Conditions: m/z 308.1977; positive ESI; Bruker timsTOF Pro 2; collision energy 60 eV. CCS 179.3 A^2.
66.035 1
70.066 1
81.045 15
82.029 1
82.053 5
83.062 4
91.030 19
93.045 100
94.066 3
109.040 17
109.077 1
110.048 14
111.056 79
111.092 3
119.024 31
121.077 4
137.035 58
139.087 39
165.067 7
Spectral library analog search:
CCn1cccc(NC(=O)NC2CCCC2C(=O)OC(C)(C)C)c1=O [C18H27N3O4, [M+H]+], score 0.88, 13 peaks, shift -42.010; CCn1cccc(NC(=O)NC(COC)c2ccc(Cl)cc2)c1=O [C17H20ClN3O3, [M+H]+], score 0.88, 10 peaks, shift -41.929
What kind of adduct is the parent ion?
[M+H]+
Neutral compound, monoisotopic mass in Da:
307.1896
Formulas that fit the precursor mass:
C16H25N3O3 (+2.7 ppm), C14H22FN7 (-5.4 ppm), C11H26ClN7O (+5.5 ppm); 14 CHNOPSFCl formulas within 10 ppm
Neutral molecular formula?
C16H25N3O3
Compound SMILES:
CCn1cccc(NC(=O)NC2CC(C)(C)OC2(C)C)c1=O
